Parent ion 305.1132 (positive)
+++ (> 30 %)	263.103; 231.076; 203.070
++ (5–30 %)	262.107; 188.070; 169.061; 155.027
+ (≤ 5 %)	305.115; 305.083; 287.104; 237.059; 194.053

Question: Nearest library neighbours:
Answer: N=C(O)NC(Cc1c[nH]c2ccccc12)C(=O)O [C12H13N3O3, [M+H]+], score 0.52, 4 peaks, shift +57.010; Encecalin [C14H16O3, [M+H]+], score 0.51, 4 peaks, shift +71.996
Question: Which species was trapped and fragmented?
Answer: [M+H]+
Question: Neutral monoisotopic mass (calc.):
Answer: 304.1059
Question: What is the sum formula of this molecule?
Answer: C15H16N2O5
Question: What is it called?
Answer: (Chimeric precursor selection)
Question: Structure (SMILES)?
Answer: COC(=O)C1C2c3ccccc3OC1(C)NC(=O)N2C(C)=O
Question: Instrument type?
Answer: Orbitrap ID-X
Question: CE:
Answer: 15% (normalized)
